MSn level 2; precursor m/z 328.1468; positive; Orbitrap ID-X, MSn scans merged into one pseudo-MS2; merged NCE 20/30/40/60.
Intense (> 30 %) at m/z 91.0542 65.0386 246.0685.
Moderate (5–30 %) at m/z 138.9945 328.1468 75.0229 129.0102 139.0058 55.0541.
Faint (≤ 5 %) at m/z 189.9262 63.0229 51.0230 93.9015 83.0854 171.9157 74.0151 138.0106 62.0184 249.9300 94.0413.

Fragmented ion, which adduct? [M+H]+. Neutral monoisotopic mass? 327.1390. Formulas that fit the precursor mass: C20H22ClNO (+1.6 ppm), C10H20ClF2N7O (+2.8 ppm), C9H20F2N7O2P (+3.4 ppm); 22 CHNOPSFCl formulas within 5 ppm. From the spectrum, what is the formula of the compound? C20H22ClNO. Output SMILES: O=C(c1ccc(Cl)cc1)N(Cc1ccccc1)C1CCCCC1. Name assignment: FPS-ZM1.
